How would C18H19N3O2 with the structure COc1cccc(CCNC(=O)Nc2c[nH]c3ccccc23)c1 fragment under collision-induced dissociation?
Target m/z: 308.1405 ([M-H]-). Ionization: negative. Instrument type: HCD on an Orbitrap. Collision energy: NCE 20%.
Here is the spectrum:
308.142/100, 131.062/35, 174.068/5, 162.056/5, 119.050/2
